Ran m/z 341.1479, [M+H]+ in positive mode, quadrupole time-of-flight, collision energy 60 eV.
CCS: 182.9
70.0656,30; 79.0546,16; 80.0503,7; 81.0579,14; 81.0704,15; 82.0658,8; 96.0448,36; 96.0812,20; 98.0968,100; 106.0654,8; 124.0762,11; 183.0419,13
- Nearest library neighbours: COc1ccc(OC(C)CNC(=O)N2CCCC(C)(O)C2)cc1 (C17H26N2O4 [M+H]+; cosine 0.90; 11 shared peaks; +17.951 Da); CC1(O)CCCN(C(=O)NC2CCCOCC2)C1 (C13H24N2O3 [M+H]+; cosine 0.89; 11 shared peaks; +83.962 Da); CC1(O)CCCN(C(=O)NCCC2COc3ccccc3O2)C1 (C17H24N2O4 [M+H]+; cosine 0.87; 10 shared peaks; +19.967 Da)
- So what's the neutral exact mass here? 340.1399
- Chemical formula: C17H19F3N2O2
- Give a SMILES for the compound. CC1(O)CCCN(C(=O)NCC#Cc2cccc(C(F)(F)F)c2)C1
